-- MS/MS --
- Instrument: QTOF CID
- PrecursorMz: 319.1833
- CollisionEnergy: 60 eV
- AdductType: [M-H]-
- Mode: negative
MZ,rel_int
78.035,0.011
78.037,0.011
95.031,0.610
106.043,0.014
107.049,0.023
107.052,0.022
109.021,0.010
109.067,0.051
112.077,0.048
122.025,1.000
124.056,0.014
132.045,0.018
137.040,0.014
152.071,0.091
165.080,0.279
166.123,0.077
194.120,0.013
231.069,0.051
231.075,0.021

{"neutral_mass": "320.1900", "formula": "C18H25FN2O2", "smiles": "CC(C)NC(=O)CC1(C(=O)NCc2ccc(F)cc2)CCCC1"}
